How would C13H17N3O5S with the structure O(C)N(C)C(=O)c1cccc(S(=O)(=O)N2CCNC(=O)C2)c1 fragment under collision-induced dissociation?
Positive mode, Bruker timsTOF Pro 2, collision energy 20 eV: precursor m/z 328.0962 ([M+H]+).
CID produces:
```text
moz: 267.044, ab: 100, assignment: C11H11N2O4S+
moz: 328.097, ab: 24, assignment: C13H18N3O5S+
moz: 269.041, ab: 6
moz: 168.996, ab: 5, assignment: C7H5O3S+
moz: 300.101, ab: 4, assignment: C12H18N3O4S+
moz: 285.055, ab: 4, assignment: C11H13N2O5S+
```
